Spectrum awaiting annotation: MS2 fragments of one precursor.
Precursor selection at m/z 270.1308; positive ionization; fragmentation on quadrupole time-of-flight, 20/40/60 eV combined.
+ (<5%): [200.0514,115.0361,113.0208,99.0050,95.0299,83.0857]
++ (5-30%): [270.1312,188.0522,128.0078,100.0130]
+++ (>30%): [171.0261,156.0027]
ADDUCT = [M+H-H2O]+
FORMULA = C14H19F2NO3
GROUPS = amide, alcohol, methoxy, benzene ring, aryl fluoride
SMILES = COc1c(F)ccc(F)c1C(=O)NCCC(O)C(C)C
